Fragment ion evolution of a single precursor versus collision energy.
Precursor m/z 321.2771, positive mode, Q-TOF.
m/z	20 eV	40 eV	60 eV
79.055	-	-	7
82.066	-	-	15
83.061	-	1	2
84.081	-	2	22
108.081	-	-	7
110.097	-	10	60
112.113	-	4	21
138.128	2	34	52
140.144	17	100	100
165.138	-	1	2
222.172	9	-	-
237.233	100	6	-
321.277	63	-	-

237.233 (C15H29N2+) dominates at low energy and 140.144 (C9H18N+) at high energy.
Adduct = [M+H]+
Formula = C17H32N6
Smiles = CC1CCCCN1CCC1CCN(C(C)c2nnnn2C)CC1
